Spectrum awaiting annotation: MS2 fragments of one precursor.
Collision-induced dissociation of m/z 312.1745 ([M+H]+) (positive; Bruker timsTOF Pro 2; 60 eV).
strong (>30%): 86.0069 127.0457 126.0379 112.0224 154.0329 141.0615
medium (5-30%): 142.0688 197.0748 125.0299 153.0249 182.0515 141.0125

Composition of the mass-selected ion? C15H26N3O2S+
Product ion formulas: 197.0748 C9H13N2OS+, 154.0329 C7H8NOS+, 142.0688 C7H12NS+, 141.0615 C7H11NS+, 127.0457 C6H9NS+, 126.0379 C6H8NS+, 125.0299 C6H7NS+, 86.0069 C3H4NS+
m/z 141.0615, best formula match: C7H11NS+
Best-fit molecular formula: C15H25N3O2S
Annotated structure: CNC(=O)C(CC(C)C)NC(=O)c1cnc(C(C)(C)C)s1
Can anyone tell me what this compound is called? 2-[(2-tert-butyl-1,3-thiazol-5-yl)formamido]-N,4-dimethylpentanamide
